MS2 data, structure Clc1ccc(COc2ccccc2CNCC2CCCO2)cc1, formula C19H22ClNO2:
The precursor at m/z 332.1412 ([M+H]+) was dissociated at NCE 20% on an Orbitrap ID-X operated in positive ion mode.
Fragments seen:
102.091 (6), 114.091 (5), 125.015 (54), 226.099 (5), 231.057 (100), 332.141 (27)
